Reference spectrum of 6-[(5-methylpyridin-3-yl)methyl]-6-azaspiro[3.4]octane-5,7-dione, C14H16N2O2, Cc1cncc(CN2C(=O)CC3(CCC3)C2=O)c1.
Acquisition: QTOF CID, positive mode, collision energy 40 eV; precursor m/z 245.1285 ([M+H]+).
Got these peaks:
major: 106.0655; 217.0979
moderate: 77.0394; 79.0550
minor: 96.0451; 124.0397; 145.0768; 149.0713; 171.0924
